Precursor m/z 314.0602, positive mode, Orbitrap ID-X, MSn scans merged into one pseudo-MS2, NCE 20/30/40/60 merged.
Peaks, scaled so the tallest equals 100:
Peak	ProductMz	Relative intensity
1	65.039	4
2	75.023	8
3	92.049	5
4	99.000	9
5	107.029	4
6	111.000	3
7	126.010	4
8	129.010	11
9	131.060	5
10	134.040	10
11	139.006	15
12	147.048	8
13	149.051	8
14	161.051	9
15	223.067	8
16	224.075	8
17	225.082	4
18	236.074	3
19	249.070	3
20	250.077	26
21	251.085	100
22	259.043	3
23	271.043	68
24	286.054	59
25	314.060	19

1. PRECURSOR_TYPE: [M+H]+
2. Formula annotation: C15H9ClFN5
3. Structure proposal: n1nc(-c2c[nH]c3ccc(F)cc23)n(-c2ccc(Cl)cc2)n1
